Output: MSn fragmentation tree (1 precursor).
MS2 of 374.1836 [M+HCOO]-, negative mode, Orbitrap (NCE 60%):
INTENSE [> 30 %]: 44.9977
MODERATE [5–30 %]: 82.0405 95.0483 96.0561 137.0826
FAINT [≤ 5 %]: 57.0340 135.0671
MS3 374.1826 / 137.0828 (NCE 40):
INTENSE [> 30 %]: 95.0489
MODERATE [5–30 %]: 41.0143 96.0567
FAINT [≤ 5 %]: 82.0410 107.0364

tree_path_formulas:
C18H24N5O4-, minus C12H15NO4 gives C6H9N4-
- Give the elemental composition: C17H23N5O2
- Molecular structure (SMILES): Cc1nc2n(n1)CCN(C(=O)NCc1ccc(C(C)(C)O)cc1)C2
